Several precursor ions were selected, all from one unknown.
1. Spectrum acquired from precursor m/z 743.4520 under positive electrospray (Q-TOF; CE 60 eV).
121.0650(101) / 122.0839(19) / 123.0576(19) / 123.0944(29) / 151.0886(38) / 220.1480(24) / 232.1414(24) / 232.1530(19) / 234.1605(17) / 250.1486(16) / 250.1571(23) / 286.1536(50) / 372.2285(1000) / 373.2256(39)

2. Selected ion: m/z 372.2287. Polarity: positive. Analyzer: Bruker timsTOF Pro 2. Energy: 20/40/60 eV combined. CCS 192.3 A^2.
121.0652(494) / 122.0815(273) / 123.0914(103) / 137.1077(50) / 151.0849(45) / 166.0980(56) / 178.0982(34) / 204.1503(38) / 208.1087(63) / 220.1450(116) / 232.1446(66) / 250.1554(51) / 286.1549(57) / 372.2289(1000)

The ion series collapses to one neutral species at 371.2224 from 743.4520 as [2M+H]+; 371.2214 from 372.2287 as [M+H]+.
1. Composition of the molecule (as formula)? C21H29N3O3
2. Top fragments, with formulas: from the [2M+H]+ precursor, 372.2285 C21H30N3O3+, 286.1536 C16H20N3O2+, 151.0886 C8H11N2O+, 121.0650 C8H9O+
3. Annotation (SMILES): COc1ccc(CN(C(=O)c2ccnc(N(C)C)c2)C(CO)C(C)C)cc1
